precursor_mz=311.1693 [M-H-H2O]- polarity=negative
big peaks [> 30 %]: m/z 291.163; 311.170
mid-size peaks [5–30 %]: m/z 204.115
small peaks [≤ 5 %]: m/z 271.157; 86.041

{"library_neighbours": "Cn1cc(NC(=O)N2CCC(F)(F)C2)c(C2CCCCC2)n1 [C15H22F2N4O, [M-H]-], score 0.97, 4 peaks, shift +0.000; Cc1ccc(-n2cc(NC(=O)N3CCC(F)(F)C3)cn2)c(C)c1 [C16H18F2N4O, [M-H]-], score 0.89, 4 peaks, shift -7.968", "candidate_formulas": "C15H24F2N4O2 (+1.2 ppm), C17H31ClN2S (-7.6 ppm), C21H22N4 (+8.2 ppm); 29 CHNOPSFCl formulas within 10 ppm", "formula": "C15H24F2N4O2", "neutral_losses": "FH (hydrogen fluoride) to 291.163", "smiles": "COCCn1cc(CN2CCCCC2C(=O)NCC(F)F)cn1", "instrument": "Bruker timsTOF Pro 2", "collision_energy": "20 eV", "ccs": "178.7"}
